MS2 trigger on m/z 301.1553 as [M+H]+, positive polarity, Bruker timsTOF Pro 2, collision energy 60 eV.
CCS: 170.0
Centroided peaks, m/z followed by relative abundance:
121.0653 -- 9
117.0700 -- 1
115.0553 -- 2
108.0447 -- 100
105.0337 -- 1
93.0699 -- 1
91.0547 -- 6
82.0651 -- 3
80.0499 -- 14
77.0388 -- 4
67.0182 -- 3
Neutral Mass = 300.1474
Precursor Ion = C17H21N2O3+
Fragments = 108.0447 C6H6NO+, 91.0547 C7H7+, 80.0499 C5H6N+
Diagnostic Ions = 91.0547 = benzyl/tropylium, 77.0388 = phenyl
Formula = C17H20N2O3
Rdbe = 9
Groups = ester, amide, methoxy, benzene ring
Smiles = COC(=O)C(C)C(NC(=O)c1cc[nH]c1C)c1ccccc1
